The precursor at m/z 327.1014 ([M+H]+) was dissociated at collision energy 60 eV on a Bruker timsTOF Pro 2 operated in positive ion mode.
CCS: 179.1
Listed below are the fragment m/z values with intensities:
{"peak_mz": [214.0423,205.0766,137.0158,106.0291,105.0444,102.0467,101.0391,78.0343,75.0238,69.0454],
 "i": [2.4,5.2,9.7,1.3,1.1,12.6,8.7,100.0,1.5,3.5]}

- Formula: C17H15ClN4O
- Give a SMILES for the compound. n1ccccc1C(=O)NCC(c1ccc(Cl)cc1)n1ccnc1
- Any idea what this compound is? N-[2-(4-chlorophenyl)-2-(1H-imidazol-1-yl)ethyl]pyridine-2-carboxamide
